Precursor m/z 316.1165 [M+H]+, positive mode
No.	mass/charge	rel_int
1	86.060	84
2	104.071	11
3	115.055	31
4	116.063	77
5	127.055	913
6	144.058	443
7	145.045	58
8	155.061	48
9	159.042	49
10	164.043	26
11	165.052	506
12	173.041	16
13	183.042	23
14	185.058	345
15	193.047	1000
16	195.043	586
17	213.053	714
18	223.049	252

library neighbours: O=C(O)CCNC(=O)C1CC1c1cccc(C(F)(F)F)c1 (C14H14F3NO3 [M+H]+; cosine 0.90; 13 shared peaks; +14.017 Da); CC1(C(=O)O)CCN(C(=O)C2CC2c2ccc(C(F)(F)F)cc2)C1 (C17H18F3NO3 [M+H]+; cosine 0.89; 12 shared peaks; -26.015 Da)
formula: C15H16F3NO3
fragments: 213.053 C11H8F3O+, 195.043 C11H6F3+, 185.058 C10H8F3+
smiles: CC(CNC(=O)C1CC1c1ccc(C(F)(F)F)cc1)C(=O)O
instrument: Bruker timsTOF Pro 2
collision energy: 40 eV
ccs: 176.9
